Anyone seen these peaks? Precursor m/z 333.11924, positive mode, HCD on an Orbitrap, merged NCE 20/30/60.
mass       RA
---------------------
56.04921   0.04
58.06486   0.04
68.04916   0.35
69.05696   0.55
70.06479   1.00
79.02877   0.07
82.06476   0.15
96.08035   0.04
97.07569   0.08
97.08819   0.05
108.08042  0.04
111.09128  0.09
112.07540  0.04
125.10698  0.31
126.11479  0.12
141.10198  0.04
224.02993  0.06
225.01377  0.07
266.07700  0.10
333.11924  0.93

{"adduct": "[M+H]+", "neutral_mass": "332.1119", "precursor_ion": "C13H19F2N4O2S+", "fragments": "125.10698 C7H13N2+, 82.06476 C5H8N+, 70.06479 C4H8N+, 69.05696 C4H7N+, 68.04916 C4H6N+", "diagnostic_ions": "70.06479 = pyrrolinium (proline/pyrrolidine immonium)", "formula": "C13H18F2N4O2S", "rdbe": "6", "groups": "secondary amine; sulfonamide; pyrrolidine; pyrazole", "smiles": "c1cc(S(=O)(=O)N(C2CC2)C2CCNC2)nn1C1CC1(F)F"}
